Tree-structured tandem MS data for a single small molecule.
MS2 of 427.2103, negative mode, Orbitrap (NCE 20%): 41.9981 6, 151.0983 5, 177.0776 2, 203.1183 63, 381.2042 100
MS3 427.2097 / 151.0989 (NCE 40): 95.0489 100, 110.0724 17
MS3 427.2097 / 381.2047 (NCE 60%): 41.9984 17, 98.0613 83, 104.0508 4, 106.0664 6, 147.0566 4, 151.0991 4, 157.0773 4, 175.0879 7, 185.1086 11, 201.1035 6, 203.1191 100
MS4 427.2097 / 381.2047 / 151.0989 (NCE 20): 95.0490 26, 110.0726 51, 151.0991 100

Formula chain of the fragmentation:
C21H27N6O4-, minus C14H16N2O4 gives C7H11N4-
C21H27N6O4-, minus CH2O2 gives C20H25N6O2-, minus C13H14N2O2 gives C7H11N4-
adduct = [M+HCOO]-
formula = C20H26N6O2
smiles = Cc1nnc2n1CC(NC(=O)Nc1cccc(CN3CCCCC3=O)c1)CC2
